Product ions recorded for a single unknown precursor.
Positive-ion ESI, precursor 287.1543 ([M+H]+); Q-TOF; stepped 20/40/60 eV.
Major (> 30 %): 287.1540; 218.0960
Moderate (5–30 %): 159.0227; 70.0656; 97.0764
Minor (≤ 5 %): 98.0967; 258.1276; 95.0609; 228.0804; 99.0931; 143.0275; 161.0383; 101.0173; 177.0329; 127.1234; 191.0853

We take [M+H]+, so the intact neutral weighs 287.1543 - 1.0073 = 286.1470 Da.
18 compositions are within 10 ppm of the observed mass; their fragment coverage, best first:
C12H22N4O2S +2.4 ppm, 96%
C10H16F2N8 +1.5 ppm, 92%
C10H24FN2O4P +4.4 ppm, 59%
Anyone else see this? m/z 101.0173 fits C3H5N2S+ from C12H22N4O2S but nothing from C10H16F2N8.
The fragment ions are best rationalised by C12H22N4O2S (delta +2.4 ppm, RDBE 4).
Diagnostic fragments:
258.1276 C11H20N3O2S+, loss of CH3N
228.0804 C9H14N3O2S+, loss of C3H9N
218.0960 C8H16N3O2S+, loss of C4H7N
159.0227 C5H7N2O2S+, loss of C7H16N2
98.0967 C6H12N+, loss of C6H11N3O2S
97.0764 C5H9N2+, loss of C7H14N2O2S
95.0609 C5H7N2+, loss of C7H16N2O2S
70.0656 C4H8N+, loss of C8H15N3O2S; pyrrolinium (proline/pyrrolidine immonium)
For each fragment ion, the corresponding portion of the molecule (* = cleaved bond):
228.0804 *C(*)N(CCC)S(=O)(=O)c1cn(C)c(C)n1
218.0960 *N(CCC)S(=O)(=O)c1cn(C)c(C)n1
159.0227 *S(=O)(=O)c1cn(C)c(C)n1
97.0764 *c1cn(C)c(C)n1
Result: 1,2-dimethyl-N-propyl-N-(pyrrolidin-3-yl)-1H-imidazole-4-sulfonamide | C12H22N4O2S | C(CC)N(C1CCNC1)S(=O)(=O)c1cn(C)c(C)n1
